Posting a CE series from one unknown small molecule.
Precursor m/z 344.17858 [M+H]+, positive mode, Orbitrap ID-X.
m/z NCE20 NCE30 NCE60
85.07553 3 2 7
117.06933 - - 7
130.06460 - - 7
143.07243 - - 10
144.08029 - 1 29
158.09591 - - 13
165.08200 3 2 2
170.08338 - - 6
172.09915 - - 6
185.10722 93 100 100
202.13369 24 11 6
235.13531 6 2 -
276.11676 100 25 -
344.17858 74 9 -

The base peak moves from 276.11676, C14H18N3OS+, at the lowest energy to 185.10722, C12H13N2+, at the highest.
Fragments: 276.11676 C14H18N3OS+; 202.13369 C12H16N3+; 185.10722 C12H13N2+; 144.08029 C10H10N+
Formula: C19H25N3OS
Smiles: Cn1cc(-c2ccc(CCNC(=O)CSC3CCCC3)cc2)cn1
